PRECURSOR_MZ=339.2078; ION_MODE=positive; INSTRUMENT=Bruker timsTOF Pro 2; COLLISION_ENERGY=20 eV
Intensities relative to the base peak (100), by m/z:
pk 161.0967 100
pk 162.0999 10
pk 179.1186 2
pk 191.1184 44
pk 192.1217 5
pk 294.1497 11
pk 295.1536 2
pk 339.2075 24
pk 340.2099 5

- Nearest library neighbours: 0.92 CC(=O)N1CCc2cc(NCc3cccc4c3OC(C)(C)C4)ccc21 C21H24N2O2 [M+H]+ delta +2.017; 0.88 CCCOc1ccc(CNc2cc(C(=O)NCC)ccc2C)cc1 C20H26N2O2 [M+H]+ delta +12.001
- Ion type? [M+H]+
- So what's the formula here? C21H26N2O2
- Annotate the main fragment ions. 294.1497 C19H20NO2+; 191.1184 C11H15N2O+; 161.0967 C11H13O+
- Inferred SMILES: c1cc(NCc2cccc3c2OC(C)(C)C3)cc(C(=O)N(C)C)c1C
- Assigned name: 5-{[(2,2-dimethyl-2,3-dihydro-1-benzofuran-7-yl)methyl]amino}-N,N,2-trimethylbenzamide
